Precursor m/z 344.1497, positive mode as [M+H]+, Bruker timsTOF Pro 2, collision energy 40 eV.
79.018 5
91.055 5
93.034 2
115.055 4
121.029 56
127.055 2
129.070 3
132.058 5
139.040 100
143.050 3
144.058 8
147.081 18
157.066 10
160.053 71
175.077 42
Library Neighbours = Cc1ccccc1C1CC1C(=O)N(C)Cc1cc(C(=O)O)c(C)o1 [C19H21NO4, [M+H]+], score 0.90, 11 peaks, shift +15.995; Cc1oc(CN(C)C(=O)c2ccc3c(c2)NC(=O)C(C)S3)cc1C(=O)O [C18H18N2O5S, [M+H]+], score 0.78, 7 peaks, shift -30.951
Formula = C19H21NO5
Fragments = 175.077 C11H11O2+; 160.053 C10H8O2+; 147.081 C10H11O+; 139.040 C7H7O3+; 121.029 C7H5O2+
Smiles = COc1cccc(C2CC2C(=O)N(C)Cc2cc(C(=O)O)c(C)o2)c1
Name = 5-({1-[2-(3-methoxyphenyl)cyclopropyl]-N-methylformamido}methyl)-2-methylfuran-3-carboxylic acid
